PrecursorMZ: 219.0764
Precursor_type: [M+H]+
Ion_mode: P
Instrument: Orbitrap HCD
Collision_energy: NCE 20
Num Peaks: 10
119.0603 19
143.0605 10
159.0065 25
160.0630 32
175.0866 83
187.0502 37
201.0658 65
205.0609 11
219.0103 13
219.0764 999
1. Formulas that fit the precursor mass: C11H10N2O3 (-0.1 ppm), C9H12F2N2S (+0.9 ppm), C8H14ClF3O (+2.7 ppm), C7H14F3O2P (+3.5 ppm), C6H11ClN6O (+3.8 ppm); 6 CHNOPSFCl formulas within 5 ppm
2. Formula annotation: C11H10N2O3
3. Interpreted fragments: 201.0658 C11H9N2O2+; 187.0502 C10H7N2O2+; 175.0866 C10H11N2O+
4. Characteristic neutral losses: H2O (water) to 201.0658; CH4O (methanol) to 187.0502; CO2 (carbon dioxide) to 175.0866
5. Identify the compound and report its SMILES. COc1c(C(=O)O)cnn1-c1ccccc1
